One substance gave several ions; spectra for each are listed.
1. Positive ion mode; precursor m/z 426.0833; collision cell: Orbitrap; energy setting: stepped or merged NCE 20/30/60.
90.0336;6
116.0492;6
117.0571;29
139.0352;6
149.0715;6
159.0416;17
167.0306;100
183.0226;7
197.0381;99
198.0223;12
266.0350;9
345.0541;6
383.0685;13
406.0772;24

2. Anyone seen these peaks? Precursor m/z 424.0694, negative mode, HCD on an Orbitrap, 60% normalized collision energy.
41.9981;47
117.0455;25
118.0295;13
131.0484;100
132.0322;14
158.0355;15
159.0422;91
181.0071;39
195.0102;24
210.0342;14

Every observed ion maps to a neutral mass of 425.0760 from 426.0833 as [M+H]+; 425.0767 from 424.0694 as [M-H]-.
Formula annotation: C17H14F3N5O3S
Note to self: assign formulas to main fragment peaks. from the [M-H]- precursor, 159.0422 C8H6F3-; 41.9981 CNO-
Q: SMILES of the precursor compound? Cn1nnnc1-c1cccc(S(=O)(=O)NC(=O)Cc2ccc(C(F)(F)F)cc2)c1
